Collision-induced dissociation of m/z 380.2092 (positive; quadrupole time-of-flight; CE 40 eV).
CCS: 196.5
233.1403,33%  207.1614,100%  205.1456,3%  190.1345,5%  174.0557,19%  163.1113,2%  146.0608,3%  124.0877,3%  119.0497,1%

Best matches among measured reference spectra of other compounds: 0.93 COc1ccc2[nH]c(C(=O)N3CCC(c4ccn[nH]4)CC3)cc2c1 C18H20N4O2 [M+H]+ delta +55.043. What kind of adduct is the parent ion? [M+H]+. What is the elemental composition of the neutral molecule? C21H25N5O2. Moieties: amide; methoxy; benzene ring; indole; piperidine. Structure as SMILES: c1c(OC)ccc2[nH]c(C(=O)N3CCC(c4nnc5n4CCCC5)CC3)cc12.
